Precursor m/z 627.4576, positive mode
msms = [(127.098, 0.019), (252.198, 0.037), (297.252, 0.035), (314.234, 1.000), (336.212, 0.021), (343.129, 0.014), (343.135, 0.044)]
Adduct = [2M+H]+
Formula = C17H31NO4
Precursor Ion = C34H63N2O8+
Fragments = 314.234 C17H32NO4+; 252.198 C15H26NO2+
Smiles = C(CO)OC1(CNC(=O)C2CC(C)CC(C)(C)C2)CCOC1
Instrument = Bruker timsTOF Pro 2
Collision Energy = 20 eV
Ccs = 254.5
